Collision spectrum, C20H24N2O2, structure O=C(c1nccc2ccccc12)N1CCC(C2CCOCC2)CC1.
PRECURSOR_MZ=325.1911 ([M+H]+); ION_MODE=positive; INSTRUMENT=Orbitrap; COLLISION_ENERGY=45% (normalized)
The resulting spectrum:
big peaks, >30%	146.0600
mid-size peaks, 5-30%	128.0494 [C9H6N+] 174.0552
